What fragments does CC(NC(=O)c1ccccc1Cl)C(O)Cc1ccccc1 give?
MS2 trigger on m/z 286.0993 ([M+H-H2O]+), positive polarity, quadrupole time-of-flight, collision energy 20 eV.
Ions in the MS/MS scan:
(91.0553) 3, (131.0859) 100, (138.9947) 80, (156.0214) 8, (182.0367) 14, (286.0998) 54.
Ion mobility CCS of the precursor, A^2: 163.3
